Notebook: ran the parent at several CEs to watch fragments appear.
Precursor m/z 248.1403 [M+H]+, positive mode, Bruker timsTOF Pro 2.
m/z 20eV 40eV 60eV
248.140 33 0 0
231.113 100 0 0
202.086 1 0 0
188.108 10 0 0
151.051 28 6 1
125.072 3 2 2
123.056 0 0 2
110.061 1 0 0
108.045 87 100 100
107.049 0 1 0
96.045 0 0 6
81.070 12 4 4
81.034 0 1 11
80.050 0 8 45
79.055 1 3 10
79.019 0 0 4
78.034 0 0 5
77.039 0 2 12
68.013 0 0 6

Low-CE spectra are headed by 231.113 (C13H15N2O2+); high-CE spectra are headed by 108.045 (C6H6NO+).
MolecularFormula: C13H17N3O2
Structure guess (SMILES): NC1CC(C(=O)NCc2cncc(O)c2)C2CC12
